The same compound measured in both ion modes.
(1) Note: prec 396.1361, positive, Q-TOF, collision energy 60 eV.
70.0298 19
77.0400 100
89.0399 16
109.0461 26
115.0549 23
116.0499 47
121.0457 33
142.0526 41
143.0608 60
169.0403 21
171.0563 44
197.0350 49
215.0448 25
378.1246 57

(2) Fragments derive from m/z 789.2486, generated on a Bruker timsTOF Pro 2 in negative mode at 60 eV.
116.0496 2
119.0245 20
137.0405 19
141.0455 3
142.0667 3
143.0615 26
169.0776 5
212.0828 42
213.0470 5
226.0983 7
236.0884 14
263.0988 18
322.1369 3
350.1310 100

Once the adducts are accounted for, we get 395.1288 from 396.1361 as [M+H]+; 395.1279 from 789.2486 as [2M-H]-.
Question: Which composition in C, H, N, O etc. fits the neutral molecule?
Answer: C21H18FN3O4
Question: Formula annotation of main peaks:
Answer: from the [M+H]+ precursor, 378.1246 C21H17FN3O3+, 197.0350 C11H5N2O2+, 143.0608 C9H7N2+, 121.0457 C8H6F+, 116.0499 C8H6N+
Question: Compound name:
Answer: 5-[2-(3-fluorophenyl)morpholine-4-carbonyl]-1-phenyl-1H-pyrazole-3-carboxylic acid
Question: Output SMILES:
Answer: O=C(O)c1cc(C(=O)N2CCOC(c3cccc(F)c3)C2)n(-c2ccccc2)n1
